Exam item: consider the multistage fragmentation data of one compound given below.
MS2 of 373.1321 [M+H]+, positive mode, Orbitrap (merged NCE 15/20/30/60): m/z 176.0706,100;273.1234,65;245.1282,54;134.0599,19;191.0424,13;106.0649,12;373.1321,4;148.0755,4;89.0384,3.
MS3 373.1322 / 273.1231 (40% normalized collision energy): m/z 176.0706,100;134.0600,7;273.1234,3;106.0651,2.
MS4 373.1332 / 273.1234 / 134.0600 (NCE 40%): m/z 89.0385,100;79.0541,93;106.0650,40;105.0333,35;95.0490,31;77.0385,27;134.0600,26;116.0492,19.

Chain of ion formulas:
C18H21N4O3S+, minus C3H4N2S gives C15H17N2O3+, minus C7H9NO2 gives C8H8NO+
Which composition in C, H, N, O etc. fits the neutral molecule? C18H20N4O3S
Which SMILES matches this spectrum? CC(=O)NCc1ccc(C(=O)N2CCCC2C(=O)Nc2nccs2)cc1
